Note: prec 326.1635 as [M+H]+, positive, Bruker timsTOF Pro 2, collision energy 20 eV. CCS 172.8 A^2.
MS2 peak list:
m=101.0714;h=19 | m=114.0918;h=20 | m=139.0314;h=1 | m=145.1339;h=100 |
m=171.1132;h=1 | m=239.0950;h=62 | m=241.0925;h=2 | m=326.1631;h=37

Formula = C16H24ClN3O2
Groups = tertiary amine; urea; benzene ring; morpholine; aryl chloride
Smiles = N(C)(CCN1CCOCC1)C(=O)NC(C)c1cccc(Cl)c1
